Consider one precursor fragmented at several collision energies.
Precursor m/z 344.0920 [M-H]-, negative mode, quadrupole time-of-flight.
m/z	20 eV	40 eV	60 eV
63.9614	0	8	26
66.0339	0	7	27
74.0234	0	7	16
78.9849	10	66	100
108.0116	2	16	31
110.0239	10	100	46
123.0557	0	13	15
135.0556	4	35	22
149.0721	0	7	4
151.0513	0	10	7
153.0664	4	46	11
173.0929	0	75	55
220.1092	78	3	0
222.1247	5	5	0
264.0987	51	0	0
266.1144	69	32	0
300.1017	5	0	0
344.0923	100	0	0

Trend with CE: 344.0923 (C13H18N3O6S-) dominant early, 78.9849 (CH3O2S-) dominant late.
fragments	266.1144 C12H16N3O4-; 264.0987 C12H14N3O4-; 220.1092 C11H14N3O2-; 173.0929 C7H13N2O3-; 153.0664 C7H9N2O2-; 135.0556 C7H7N2O-; 123.0557 C6H7N2O-; 110.0239 C5H4NO2-
formula	C13H19N3O6S
smiles	CS(=O)(=O)N(CC(=O)O)CC1CN(C(=O)c2ccc[nH]2)CCO1
